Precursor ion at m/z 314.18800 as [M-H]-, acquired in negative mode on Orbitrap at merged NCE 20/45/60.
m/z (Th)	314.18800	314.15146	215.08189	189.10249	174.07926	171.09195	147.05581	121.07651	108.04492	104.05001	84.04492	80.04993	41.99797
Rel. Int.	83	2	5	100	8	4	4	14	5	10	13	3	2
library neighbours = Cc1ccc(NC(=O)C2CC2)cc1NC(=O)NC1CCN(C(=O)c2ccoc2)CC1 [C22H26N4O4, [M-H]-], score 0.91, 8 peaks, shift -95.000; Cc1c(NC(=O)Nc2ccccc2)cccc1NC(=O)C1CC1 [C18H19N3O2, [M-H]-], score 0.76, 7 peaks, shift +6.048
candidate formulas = C13H28F3N3S (-1.0 ppm), C18H25N3O2 (+1.9 ppm), C16H30NO3P (-3.3 ppm), C8H26FN9OS (-3.9 ppm), C13H26ClN7 (+4.6 ppm); 12 CHNOPSFCl formulas within 5 ppm
formula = C18H25N3O2
precursor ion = C18H24N3O2-
fragments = 189.10249 C11H13N2O-; 174.07926 C10H10N2O-; 121.07651 C7H9N2-; 104.05001 C7H6N-; 84.04492 C4H6NO-
smiles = Cc1ccc(NC(=O)NC2CCCCC2)cc1NC(=O)C1CC1
name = N-(5-{[(cyclohexylamino)carbonyl]amino}-2-methylphenyl)cyclopropanecarboxamide
